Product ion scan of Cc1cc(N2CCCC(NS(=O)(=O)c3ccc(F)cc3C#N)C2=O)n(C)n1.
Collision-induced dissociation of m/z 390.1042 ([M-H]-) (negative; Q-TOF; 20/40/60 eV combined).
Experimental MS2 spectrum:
LARGE (30-100%):
120.0259 [C7H3FN-], 183.9871 [C7H3FNO2S-], 390.1039 [C17H17FN5O3S-]
MEDIUM (5-30%):
100.0188 [C7H2N-], 198.9978 [C7H4FN2O2S-], 362.1081 [C16H17FN5O2S-]
SMALL (0-5%):
135.0365
Ion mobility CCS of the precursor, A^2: 188.9
